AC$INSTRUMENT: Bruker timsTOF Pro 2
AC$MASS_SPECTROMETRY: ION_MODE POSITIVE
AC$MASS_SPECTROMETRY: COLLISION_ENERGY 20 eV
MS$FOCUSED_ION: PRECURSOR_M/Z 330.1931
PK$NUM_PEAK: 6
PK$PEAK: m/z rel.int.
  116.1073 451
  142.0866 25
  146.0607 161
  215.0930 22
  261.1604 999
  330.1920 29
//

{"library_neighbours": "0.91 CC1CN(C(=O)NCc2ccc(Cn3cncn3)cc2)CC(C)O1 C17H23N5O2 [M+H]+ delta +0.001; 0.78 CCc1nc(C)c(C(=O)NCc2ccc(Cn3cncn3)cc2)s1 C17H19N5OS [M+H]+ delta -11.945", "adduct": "[M+H]+", "formula": "C17H23N5O2", "groups": "urea, benzene ring, morpholine", "smiles": "C1CN(C(=O)NCc2ccc(Cn3cncn3)cc2)CC(CC)O1", "name": "2-ethyl-N-({4-[(1H-1,2,4-triazol-1-yl)methyl]phenyl}methyl)morpholine-4-carboxamide"}
